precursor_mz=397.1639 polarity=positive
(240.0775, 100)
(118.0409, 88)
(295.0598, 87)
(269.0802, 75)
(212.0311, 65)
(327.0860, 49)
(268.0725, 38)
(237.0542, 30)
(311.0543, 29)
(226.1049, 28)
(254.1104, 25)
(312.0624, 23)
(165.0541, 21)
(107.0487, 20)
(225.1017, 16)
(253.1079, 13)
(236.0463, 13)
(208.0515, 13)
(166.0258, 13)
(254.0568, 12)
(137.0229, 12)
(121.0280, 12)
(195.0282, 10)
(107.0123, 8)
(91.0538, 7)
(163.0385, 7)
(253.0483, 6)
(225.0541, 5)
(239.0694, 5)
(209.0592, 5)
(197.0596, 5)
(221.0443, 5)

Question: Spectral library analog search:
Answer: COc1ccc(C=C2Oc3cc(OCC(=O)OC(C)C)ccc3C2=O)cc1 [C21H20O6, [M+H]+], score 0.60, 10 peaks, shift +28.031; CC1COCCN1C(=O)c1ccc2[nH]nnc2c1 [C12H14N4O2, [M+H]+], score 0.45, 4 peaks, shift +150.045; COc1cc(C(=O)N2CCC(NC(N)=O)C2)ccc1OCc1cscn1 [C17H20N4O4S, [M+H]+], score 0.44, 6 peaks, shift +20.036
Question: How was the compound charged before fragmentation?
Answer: [M+H]+
Question: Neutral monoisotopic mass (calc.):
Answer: 396.1573
Question: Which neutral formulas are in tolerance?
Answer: C9H18F6N10O (-0.8 ppm), C18H33ClO3S2 (+1.7 ppm), C23H24O6 (-1.7 ppm), C12H26F2N2O10 (+2.7 ppm), C16H30ClN2O5P (-3.7 ppm); 64 CHNOPSFCl formulas within 5 ppm
Question: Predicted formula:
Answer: C23H24O6
Question: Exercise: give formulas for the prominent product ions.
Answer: 327.0860 C18H15O6+, 295.0598 C17H11O5+, 269.0802 C16H13O4+, 240.0775 C15H12O3+, 118.0409 C8H6O+
Question: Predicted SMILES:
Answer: CCCCCOC(=O)COc1ccc2c(=O)c(-c3ccccc3OC)coc2c1
Question: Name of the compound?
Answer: pentyl {[3-(2-methoxyphenyl)-4-oxo-4H-chromen-7-yl]oxy}acetate
Question: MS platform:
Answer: Orbitrap ID-X
Question: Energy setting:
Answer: NCE 60%
